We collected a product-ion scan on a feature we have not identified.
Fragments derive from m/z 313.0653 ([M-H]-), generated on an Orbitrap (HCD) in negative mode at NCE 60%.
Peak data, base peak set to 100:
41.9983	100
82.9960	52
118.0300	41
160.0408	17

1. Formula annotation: C16H14N2O3S
2. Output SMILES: c1ccsc1C(=O)NCCNc1cc(=O)oc2ccccc12
